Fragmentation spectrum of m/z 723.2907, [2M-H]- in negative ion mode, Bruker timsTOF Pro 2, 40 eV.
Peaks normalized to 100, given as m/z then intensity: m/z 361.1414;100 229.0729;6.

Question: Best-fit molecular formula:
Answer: C19H18N6O2
Question: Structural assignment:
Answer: C(=O)(NCCCC(=O)Nc1ccc(CC#N)cc1)c1ccc2[nH]nnc2c1
